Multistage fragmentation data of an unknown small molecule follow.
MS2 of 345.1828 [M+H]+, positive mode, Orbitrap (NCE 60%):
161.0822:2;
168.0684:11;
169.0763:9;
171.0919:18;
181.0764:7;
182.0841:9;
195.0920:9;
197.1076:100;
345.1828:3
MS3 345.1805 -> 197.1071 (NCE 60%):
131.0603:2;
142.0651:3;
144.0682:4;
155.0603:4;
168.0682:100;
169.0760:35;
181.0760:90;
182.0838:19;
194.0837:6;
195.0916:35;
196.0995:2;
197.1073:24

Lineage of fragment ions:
C20H21N6+ -(C7H8N4)-> C13H13N2+
Q: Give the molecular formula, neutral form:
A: C20H20N6
Q: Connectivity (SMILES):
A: Cn1c(N2CCC(c3ccc4cccnc4n3)CC2)nc2cccnc21
Q: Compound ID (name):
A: 2-(1-{3-methyl-3H-imidazo[4,5-b]pyridin-2-yl}piperidin-4-yl)-1,8-naphthyridine
